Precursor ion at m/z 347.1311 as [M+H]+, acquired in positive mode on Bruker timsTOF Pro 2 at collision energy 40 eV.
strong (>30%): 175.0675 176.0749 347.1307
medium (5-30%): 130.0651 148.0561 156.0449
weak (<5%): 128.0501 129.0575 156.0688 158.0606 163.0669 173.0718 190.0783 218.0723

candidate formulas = C20H15FN4O (+2.4 ppm), C12H28ClN2O3PS (-2.5 ppm), C10H21F2N4O5P (+6.0 ppm), C16H21ClF2N2O2 (-6.2 ppm); 80 CHNOPSFCl formulas within 10 ppm
formula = C20H15FN4O
name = N-{[3-fluoro-4-(1H-imidazol-1-yl)phenyl]methyl}isoquinoline-4-carboxamide
smiles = O=C(NCc1ccc(-n2ccnc2)c(F)c1)c1cncc2ccccc12
